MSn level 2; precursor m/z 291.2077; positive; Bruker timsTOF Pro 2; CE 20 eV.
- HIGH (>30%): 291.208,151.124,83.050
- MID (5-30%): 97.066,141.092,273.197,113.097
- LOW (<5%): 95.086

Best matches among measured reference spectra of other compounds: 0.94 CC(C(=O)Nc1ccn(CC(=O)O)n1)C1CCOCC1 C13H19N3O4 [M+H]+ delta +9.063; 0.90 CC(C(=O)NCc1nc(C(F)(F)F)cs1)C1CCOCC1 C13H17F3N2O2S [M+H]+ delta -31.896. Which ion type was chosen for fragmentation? [M+H]+. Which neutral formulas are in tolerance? C14H27FN2O3 (-0.5 ppm), C17H26N2O2 (+3.4 ppm), C12H24F2N6 (-9.1 ppm); 9 CHNOPSFCl formulas within 10 ppm. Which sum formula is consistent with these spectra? C17H26N2O2. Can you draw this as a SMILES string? CCCNc1ccccc1NC(=O)C(C)C1CCOCC1.
